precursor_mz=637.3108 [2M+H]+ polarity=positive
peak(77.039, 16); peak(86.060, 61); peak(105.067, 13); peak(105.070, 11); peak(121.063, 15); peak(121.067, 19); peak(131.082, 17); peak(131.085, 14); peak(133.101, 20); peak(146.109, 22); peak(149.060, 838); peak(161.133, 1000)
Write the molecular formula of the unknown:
C16H22N4OS
What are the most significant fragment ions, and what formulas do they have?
86.060 C4H8NO+
Detected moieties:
amide, pyrazole, thiazole
Output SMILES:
Cc1cnn(CCC(=O)NC(C)c2nc3c(s2)CCCC3)c1
MS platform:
Bruker timsTOF Pro 2
Which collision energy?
60 eV
CCS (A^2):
261.0
